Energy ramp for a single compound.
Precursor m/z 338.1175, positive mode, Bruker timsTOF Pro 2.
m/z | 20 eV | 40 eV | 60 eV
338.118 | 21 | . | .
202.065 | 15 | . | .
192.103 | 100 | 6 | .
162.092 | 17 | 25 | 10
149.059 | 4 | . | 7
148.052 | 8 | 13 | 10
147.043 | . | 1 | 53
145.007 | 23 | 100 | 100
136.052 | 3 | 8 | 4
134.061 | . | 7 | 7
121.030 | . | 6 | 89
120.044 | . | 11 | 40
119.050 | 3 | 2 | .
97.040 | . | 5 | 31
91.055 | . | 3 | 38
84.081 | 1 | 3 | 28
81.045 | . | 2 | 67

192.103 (C11H14NO2+) is most intense at low collision energy but is overtaken by 145.007 (C4H5N2O2S+) at high collision energy.
Precursor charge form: [M+H]+. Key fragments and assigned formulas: 192.103 C11H14NO2+, 162.092 C10H12NO+, 147.043 C9H7O2+, 145.007 C4H5N2O2S+, 121.030 C7H5O2+, 91.055 C7H7+, 84.081 C5H10N+, 81.045 C4H5N2+. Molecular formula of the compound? C15H19N3O4S. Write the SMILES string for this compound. CCN(CC1COc2ccccc2O1)S(=O)(=O)c1cnn(C)c1.
